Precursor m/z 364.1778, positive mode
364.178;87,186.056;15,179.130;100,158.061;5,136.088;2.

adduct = [M+H]+
neutral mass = 363.1695
candidate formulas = C11H23FN9O2P (+2.4 ppm), C20H21N5O2 (+2.7 ppm), C11H24F3N5O5 (-6.7 ppm), C11H28F2N5O2PS (+9.9 ppm); 55 CHNOPSFCl formulas within 10 ppm
formula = C20H21N5O2
precursor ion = C20H22N5O2+
smiles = O=C(Cc1cc2ccccc2[nH]c1=O)N1CCCN(c2cccnn2)CC1
instrument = Bruker timsTOF Pro 2
collision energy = 20 eV
ccs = 179.0
